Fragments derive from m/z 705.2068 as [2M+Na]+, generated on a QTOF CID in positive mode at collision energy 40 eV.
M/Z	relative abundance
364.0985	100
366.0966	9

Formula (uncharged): C19H19NO3S
